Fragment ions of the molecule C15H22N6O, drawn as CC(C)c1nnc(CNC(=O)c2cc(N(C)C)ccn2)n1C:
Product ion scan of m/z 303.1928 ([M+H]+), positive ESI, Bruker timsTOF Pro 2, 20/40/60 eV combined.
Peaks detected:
#Peak m/z	rel_int
84.0808	44
94.0652	76
96.0811	225
106.0528	83
121.0765	1000
123.0920	44
138.1031	184
149.0714	112
178.0981	420
193.1450	58
303.1932	985
Collision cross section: 178.6
